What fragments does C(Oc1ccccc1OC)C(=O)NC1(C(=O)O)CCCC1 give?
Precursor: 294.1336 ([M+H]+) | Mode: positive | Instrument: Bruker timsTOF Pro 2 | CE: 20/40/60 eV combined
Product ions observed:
mz_values = [248.130, 137.060, 122.037, 121.029, 96.081, 84.081, 77.039];
intensity_values = [1.00, 0.33, 0.80, 0.28, 0.20, 0.17, 0.09];
